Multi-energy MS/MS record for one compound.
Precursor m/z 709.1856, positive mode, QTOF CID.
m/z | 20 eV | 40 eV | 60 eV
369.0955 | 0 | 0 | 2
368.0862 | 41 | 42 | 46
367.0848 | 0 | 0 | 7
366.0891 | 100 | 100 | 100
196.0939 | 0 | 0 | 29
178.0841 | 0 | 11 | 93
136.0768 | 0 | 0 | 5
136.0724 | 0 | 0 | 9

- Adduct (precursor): [2M+Na]+
- Formula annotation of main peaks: 196.0939 C8H15NNaO3+, 178.0841 C8H13NNaO2+
- Candidate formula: C16H19ClFNO4
- Best-matching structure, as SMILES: O=C(O)CCN(CC1CCCO1)C(=O)Cc1c(F)cccc1Cl
- Best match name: 3-[2-(2-chloro-6-fluorophenyl)-N-[(oxolan-2-yl)methyl]acetamido]propanoic acid
